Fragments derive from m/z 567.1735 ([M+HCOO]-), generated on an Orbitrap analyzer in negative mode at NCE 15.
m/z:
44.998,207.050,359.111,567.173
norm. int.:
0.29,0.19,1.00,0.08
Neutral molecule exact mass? 522.1737
Possible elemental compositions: C15H31FN6O11S (-0.5 ppm), C18H32FN8O3PS2 (-1.4 ppm), C14H29F2N8O9P (-2.0 ppm), C25H30O12 (+3.0 ppm); 235 CHNOPSFCl formulas within 5 ppm
From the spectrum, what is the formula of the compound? C25H30O12
Molecule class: Phenylpropanoids and polyketides > Tannins
SMILES: COC(=O)c1c(C)cc(OC(=O)c2c(C)cc(OC)cc2OC)cc1OC1OC(CO)C(O)C(O)C1O
